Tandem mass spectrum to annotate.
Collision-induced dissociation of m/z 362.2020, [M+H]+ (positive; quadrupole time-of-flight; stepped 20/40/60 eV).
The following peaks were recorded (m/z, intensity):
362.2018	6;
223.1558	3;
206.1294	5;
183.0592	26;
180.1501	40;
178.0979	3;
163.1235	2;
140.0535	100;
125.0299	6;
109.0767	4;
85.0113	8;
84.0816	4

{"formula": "C18H27N5OS", "smiles": "CCc1nc(C(C)NC(=O)N2CCC(c3cnn(CC)c3)CC2)cs1"}
